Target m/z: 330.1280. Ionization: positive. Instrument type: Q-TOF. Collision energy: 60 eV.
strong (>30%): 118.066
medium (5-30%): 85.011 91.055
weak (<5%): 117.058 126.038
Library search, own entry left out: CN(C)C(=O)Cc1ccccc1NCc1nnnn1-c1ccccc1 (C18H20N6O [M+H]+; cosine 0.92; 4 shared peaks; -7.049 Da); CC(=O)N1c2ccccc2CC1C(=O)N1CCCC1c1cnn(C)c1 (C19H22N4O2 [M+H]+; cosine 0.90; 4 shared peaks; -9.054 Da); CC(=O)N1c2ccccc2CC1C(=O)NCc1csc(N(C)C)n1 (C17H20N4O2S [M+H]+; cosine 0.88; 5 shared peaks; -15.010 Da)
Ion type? [M+H]+
What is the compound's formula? C17H19N3O2S
Do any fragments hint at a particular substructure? 91.055 = benzyl/tropylium
Anyone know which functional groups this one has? amide; benzene ring; thiazole
Q: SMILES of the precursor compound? CC(=O)N1c2ccccc2CC1C(=O)NCc1nc(C)sc1C
